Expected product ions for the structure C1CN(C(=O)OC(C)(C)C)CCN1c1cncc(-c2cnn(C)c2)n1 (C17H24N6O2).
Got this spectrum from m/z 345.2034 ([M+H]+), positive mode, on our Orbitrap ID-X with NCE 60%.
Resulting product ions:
minor (0-5%): [176.093, 95.060, 68.049, 132.056, 149.082, 122.071]
intermediate (5-30%): [162.090, 109.076, 85.076, 134.071, 56.049, 80.049, 175.098, 83.060, 70.065, 163.098, 228.125]
dominant (30-100%): [202.109, 245.151, 161.082]
